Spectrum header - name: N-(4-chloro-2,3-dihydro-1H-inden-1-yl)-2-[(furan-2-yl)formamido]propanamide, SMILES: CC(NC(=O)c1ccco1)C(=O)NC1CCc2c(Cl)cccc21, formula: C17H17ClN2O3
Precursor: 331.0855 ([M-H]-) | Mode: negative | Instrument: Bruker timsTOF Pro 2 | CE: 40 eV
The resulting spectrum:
110.028 90
112.030 76
113.035 702 C4H5N2O2-
149.016 341 C9H6Cl-
164.027 322 C9H7ClN-
181.060 97 C8H9N2O3-
220.052 88 C12H11ClNO-
235.062 128 C12H12ClN2O-
243.043 55
248.045 68 C13H11ClNO2-
263.060 999
263.092 94 C14H16ClN2O-
CCS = 180.1
